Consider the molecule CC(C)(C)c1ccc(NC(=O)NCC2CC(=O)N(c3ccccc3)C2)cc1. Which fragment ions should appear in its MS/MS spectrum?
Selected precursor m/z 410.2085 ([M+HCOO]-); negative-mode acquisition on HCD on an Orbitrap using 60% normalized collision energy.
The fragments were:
mass/charge    Intensity      Ion
148.1126       100            C10H14N-
44.9977        43
41.9981        11             CNO-
189.1027       8              C11H13N2O-
132.0814       7              C9H10N-
